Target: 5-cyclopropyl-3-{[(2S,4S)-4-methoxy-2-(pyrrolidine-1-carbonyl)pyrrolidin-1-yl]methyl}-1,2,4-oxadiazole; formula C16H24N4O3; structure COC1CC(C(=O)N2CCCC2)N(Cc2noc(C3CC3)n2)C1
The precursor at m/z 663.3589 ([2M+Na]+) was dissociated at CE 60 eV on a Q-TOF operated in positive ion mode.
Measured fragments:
84.081  36
114.092  4
211.145  10
343.175  100
Ion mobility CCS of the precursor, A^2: 244.2
